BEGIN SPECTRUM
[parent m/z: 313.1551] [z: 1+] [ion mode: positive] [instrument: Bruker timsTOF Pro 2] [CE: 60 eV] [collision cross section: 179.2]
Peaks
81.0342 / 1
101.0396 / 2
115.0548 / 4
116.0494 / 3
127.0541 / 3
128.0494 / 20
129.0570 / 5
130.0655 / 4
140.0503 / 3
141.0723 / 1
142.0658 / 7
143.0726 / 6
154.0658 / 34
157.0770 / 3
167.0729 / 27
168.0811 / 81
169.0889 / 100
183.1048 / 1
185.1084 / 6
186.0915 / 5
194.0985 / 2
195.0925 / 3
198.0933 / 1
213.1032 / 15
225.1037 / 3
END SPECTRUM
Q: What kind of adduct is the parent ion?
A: [M+H]+
Q: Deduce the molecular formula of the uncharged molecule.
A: C18H20N2O3
Q: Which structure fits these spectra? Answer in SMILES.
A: O=C(NCC1(O)CCOC1)c1cc(C2CC2)nc2ccccc12
Q: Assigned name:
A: 2-cyclopropyl-N-[(3-hydroxyoxolan-3-yl)methyl]quinoline-4-carboxamide
